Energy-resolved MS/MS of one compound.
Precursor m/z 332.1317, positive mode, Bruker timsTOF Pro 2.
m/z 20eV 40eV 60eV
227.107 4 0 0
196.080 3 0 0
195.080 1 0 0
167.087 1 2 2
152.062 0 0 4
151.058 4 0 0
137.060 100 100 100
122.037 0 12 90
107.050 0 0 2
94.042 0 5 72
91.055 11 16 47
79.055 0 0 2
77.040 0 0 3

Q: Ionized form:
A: [M+H]+
Q: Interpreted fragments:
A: 137.060 C8H9O2+, 122.037 C7H6O2+, 94.042 C6H6O+, 91.055 C7H7+
Q: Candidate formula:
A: C18H21NO3S
Q: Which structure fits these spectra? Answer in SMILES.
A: COc1cc(CNC(=O)C(C)SCc2ccccc2)ccc1O
Q: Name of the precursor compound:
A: 2-(benzylsulfanyl)-N-[(4-hydroxy-3-methoxyphenyl)methyl]propanamide
